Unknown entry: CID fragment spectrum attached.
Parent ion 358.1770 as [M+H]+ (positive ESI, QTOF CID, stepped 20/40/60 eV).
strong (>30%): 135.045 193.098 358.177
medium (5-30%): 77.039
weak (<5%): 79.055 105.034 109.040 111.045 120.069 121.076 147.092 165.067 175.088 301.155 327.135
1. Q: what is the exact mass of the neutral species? 357.1689
2. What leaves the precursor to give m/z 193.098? C9H11NO2
3. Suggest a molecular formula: C19H23N3O4
4. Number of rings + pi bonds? 10
5. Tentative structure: CN(Cc1ccc2c(c1)OCO2)C(=O)C1CCCOC1c1nccn1C
